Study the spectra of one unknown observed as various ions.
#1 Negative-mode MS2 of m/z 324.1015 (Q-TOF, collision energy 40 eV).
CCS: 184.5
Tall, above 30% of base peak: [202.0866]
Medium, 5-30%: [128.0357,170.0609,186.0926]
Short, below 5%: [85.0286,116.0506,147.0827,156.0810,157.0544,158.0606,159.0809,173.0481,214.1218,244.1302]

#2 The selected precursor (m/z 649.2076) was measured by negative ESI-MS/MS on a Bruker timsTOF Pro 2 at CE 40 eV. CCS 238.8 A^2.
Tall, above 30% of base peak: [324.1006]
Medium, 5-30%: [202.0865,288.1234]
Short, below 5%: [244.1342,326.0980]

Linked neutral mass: 325.1088 from 324.1015 as [M-H]-; 325.1074 from 649.2076 as [2M-H]-
Formula: C16H20ClNO4
Fragments: from the [2M-H]- precursor, 324.1006 C16H19ClNO4-, 288.1234 C16H18NO4-, 244.1342 C15H18NO2-, 202.0865 C12H12NO2-
Smiles: Clc1ccccc1C1(C(=O)NC(CC)C(=O)O)CCOCC1
